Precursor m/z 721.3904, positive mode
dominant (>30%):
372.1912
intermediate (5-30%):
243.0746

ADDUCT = [2M+Na]+
FORMULA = C18H27N3O4
NAME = N-[2-(3-acetamidophenoxy)ethyl]-4-ethoxypiperidine-1-carboxamide
SMILES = CCOC1CCN(C(=O)NCCOc2cccc(NC(C)=O)c2)CC1
INSTRUMENT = Bruker timsTOF Pro 2
COLLISION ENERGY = stepped 20/40/60 eV
CCS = 263.0
